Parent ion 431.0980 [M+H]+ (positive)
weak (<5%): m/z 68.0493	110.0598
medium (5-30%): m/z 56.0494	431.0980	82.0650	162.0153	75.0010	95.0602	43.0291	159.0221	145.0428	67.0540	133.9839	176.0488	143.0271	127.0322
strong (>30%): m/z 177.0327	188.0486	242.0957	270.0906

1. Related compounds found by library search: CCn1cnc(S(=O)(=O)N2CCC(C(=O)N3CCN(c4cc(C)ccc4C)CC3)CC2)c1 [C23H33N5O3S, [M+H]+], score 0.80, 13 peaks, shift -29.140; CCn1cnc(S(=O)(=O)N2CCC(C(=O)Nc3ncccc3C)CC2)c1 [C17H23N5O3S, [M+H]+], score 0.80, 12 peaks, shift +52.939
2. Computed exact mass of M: 430.0916
3. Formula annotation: C15H22N6O3S3
4. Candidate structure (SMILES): CCSc1nnc(NC(=O)C2CCN(S(=O)(=O)c3cn(CC)cn3)CC2)s1
5. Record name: 1-[(1-ETHYL-1H-IMIDAZOL-4-YL)SULFONYL]-N-[5-(ETHYLSULFANYL)-1,3,4-THIADIAZOL-2-YL]PIPERIDINE-4-CARBOXAMIDE
6. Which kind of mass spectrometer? Orbitrap ID-X, MSn scans merged into one pseudo-MS2
7. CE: merged NCE 20/30/40/60
